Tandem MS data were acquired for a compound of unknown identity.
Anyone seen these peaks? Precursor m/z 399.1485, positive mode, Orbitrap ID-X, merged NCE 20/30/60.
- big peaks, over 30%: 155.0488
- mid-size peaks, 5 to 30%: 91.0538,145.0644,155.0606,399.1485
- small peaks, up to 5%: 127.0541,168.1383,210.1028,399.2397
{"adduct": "[M+H]+", "formula": "C20H22N4O3S", "smiles": "Cn1cnc(S(=O)(=O)N2CCCN(C(=O)c3cccc4ccccc34)CC2)c1"}
